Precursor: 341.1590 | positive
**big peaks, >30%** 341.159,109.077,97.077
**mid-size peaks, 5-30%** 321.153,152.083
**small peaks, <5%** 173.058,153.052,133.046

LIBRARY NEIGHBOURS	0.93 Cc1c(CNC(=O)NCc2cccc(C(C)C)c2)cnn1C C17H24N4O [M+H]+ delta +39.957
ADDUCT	[M+H]+
NEUTRAL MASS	340.1511
FORMULA	C16H19F3N4O
FRAGMENTS	321.153 C16H19F2N4O+, 152.083 C7H10N3O+, 97.077 C5H9N2+
GROUPS	urea; benzene ring; pyrazole; trifluoromethyl
SMILES	Cc1c(CNC(=O)NC(C)c2cccc(C(F)(F)F)c2)cnn1C
NAME	3-[(1,5-dimethyl-1H-pyrazol-4-yl)methyl]-1-{1-[3-(trifluoromethyl)phenyl]ethyl}urea
INSTRUMENT	Bruker timsTOF Pro 2
COLLISION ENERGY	20/40/60 eV combined
CCS	171.0
